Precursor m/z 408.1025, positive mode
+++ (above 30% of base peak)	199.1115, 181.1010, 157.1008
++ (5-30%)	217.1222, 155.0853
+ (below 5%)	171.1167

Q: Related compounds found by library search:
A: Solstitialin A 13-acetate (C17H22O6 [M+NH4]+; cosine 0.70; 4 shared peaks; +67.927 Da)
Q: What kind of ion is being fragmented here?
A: [M+H]+
Q: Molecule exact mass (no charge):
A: 407.0958
Q: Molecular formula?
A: C20H22ClNO4S
Q: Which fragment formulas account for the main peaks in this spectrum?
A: 217.1222 C14H17O2+; 199.1115 C14H15O+; 181.1010 C14H13+; 157.1008 C12H13+; 155.0853 C12H11+
Q: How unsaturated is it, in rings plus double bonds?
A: 10
Q: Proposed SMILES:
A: Cc1ccc2c(c1CCC(=O)O)CCC(NS(=O)(=O)c1ccc(Cl)cc1)C2
Q: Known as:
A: terutroban
Q: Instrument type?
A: Orbitrap ID-X
Q: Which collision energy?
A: 20% (normalized)
